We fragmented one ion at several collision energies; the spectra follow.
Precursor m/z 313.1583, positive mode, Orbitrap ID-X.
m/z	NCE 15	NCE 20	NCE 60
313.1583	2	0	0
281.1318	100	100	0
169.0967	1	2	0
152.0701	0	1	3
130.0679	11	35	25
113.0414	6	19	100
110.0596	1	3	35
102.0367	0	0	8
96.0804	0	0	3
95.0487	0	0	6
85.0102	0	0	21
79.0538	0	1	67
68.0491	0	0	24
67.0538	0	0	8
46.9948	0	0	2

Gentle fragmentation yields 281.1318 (C14H21N2O2S+) as the main ion, while stronger fragmentation makes 113.0414 (C6H9S+) the main ion.
Adduct	[M+H]+
Fragments	281.1318 C14H21N2O2S+, 130.0679 C6H12NS+, 113.0414 C6H9S+, 110.0596 C6H8NO+, 85.0102 C4H5S+, 79.0538 C6H7+, 68.0491 C4H6N+
Formula	C15H24N2O3S
Smiles	COC1(CNC(=O)CCc2c(C)noc2C)CCSCC1
